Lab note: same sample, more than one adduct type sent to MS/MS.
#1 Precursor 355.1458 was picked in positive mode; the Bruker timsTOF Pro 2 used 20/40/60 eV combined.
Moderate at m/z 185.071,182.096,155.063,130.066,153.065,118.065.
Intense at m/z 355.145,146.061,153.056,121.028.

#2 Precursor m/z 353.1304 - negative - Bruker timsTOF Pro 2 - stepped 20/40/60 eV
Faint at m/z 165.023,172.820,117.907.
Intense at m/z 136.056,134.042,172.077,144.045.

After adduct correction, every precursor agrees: 354.1385 from 355.1458 as [M+H]+, 354.1377 from 353.1304 as [M-H]-.
formula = C20H19FN2O3
fragments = from the [M-H]- precursor, 172.077 C11H10NO-, 144.045 C9H6NO-, 136.056 C8H7FN-, 134.042 C8H5FN-
smiles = O=C(C1CCCN1C(=O)c1ccccc1O)N1CCc2c(F)cccc21
name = 2-[2-(4-fluoro-2,3-dihydro-1H-indole-1-carbonyl)pyrrolidine-1-carbonyl]phenol
